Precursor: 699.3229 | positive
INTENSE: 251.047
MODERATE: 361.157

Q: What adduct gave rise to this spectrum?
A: [2M+Na]+
Q: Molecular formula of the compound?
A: C17H26N2O3S
Q: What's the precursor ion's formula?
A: C34H52N4NaO6S2+
Q: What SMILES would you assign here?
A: CSc1nc(C)c(CCC(=O)OC2CCCCCCC2)c(=O)[nH]1
Q: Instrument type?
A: Bruker timsTOF Pro 2
Q: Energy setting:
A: 60 eV
Q: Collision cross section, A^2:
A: 268.3
